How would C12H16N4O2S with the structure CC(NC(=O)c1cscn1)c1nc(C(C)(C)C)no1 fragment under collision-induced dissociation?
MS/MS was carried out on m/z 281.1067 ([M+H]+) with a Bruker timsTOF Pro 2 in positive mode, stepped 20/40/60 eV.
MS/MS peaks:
mz <- c(83.9905, 111.9858, 153.1027, 155.0280, 183.0233, 281.1070)
intensity <- c(10, 100, 3, 60, 3, 14)
